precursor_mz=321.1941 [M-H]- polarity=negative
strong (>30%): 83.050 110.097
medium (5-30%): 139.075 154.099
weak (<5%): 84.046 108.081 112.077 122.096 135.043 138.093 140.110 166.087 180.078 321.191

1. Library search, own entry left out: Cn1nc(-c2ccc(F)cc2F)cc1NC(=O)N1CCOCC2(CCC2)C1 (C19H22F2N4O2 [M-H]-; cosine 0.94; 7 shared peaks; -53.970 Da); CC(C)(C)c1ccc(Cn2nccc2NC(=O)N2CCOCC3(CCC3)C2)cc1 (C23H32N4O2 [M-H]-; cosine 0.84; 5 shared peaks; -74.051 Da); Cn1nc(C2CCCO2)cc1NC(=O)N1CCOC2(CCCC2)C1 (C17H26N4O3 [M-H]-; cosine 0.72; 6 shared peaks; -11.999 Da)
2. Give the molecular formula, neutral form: C16H26N4O3
3. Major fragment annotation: 154.099 C7H12N3O-; 139.075 C8H11O2-; 112.077 C6H10NO-; 110.097 C7H12N-; 83.050 C5H7O-
4. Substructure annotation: methoxy; urea; pyrazole
5. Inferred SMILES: COCCc1cc(NC(=O)N2CCOCC3(CCC3)C2)n(C)n1
6. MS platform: Bruker timsTOF Pro 2
7. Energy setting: 40 eV
8. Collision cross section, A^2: 186.2
